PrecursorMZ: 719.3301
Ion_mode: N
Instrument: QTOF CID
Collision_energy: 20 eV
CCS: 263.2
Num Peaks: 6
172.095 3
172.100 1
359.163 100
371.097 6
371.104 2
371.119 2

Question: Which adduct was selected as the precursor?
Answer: [2M-H]-
Question: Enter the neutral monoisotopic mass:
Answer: 360.1685
Question: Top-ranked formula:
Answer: C19H24N2O5
Question: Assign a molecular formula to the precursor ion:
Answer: C38H47N4O10-
Question: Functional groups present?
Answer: carboxylic acid; amide; lactam; benzene ring
Question: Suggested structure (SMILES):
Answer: CN1C(=O)CC(C(=O)N(CCC(=O)O)C2CCOCC2)c2ccccc21
